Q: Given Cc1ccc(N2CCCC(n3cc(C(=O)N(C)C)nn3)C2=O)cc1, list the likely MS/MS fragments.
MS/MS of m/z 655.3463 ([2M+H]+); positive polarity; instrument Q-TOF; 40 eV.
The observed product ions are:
Ion m/z;height;ion
120.081;6;C8H10N+
160.113;18;C11H14N+
188.107;5;C12H14NO+
227.119;17;
255.113;100;
300.171;4;
328.177;18;C17H22N5O2+
